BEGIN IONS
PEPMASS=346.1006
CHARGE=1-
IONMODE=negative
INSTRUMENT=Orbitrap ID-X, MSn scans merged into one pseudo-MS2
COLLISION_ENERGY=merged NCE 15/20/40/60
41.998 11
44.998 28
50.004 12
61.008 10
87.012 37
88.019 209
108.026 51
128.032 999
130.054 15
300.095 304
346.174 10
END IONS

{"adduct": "[M+HCOO]-", "candidate_formulas": "C9H21FN3O3PS (-0.4 ppm), C10H15N5O6 (+0.5 ppm), C16H13F2N3O (-0.9 ppm), C8H15ClF3N7 (-1.9 ppm); 22 CHNOPSFCl formulas within 5 ppm", "formula": "C16H13F2N3O", "precursor_ion": "C17H14F2N3O3-", "fragments": "300.095 C16H12F2N3O-; 128.032 C6H4F2N-; 108.026 C6H3FN-; 88.019 C6H2N-; 87.012 C6HN-", "smiles": "Cn1cc(NC(=O)Nc2ccc(F)c(F)c2)c2ccccc21"}
